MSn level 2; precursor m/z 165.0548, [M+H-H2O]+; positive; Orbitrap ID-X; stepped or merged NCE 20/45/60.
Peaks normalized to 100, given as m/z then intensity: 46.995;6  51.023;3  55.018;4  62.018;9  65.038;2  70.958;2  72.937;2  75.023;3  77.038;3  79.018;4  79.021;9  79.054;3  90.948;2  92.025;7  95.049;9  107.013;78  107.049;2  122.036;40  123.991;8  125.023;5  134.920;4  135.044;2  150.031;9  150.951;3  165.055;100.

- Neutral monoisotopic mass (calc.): 182.0579
- PRECURSOR_FORMULA: C9H9O3+
- Interpreted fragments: 150.031 C8H6O3+, 125.023 C6H5O3+, 122.036 C7H6O2+, 107.013 C6H3O2+, 95.049 C6H7O+, 92.025 C6H4O+, 77.038 C6H5+, 75.023 C6H3+
- Propose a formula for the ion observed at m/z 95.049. C6H7O+
- Can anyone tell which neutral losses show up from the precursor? CH3 (a methyl radical) to 150.031
- Indicative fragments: 77.038 = phenyl
- Give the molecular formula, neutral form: C9H10O4
- From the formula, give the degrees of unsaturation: 5
- Which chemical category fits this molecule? Benzenoids > Benzene and substituted derivatives > Benzoic acids and derivatives
- NP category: Shikimates and Phenylpropanoids / Phenolic acids (C6-C1) / Simple phenolic acids
- Functional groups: carboxylic acid, methoxy, benzene ring
- Annotation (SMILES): COc1cccc(OC)c1C(=O)O
- Compound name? 2,6-DIMETHOXYBENZOIC ACID
